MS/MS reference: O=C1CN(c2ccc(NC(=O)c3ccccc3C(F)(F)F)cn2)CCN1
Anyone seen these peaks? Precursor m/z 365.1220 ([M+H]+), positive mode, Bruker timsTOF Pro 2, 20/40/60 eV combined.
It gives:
above 30% of base peak: 119.0609	308.1013	337.1279	365.1228
5-30%: 240.0934	282.0848	288.0944	306.0852
Collision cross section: 186.2
